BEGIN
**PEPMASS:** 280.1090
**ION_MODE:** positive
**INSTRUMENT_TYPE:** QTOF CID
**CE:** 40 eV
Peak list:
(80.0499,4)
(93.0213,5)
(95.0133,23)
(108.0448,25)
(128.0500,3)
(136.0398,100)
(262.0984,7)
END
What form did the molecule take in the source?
[M+H]+
Which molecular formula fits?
C16H13N3O2
Propose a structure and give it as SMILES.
c1(C(=O)Nc2cccc3cccnc23)ccc(OC)nc1
Assigned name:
6-methoxy-N-(quinolin-8-yl)pyridine-3-carboxamide
